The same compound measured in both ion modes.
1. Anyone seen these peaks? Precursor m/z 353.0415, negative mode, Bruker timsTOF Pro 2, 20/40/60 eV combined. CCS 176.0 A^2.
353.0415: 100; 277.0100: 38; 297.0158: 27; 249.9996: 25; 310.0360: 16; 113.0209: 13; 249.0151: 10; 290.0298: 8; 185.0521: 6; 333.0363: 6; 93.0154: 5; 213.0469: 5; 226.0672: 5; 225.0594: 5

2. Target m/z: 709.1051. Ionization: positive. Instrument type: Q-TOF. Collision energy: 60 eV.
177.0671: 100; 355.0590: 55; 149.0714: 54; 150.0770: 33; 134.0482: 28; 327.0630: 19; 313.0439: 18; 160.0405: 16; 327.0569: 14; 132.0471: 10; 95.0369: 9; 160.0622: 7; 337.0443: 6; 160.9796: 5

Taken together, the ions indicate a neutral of 354.0488 from 353.0415 as [M-H]-; 354.0489 from 709.1051 as [2M+H]+.
Formula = C15H12F2N2O4S
Fragments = from the [2M+H]+ precursor, 149.0714 C8H9N2O+
Smiles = CC1Oc2ccc(NS(=O)(=O)c3ccc(F)cc3F)cc2NC1=O
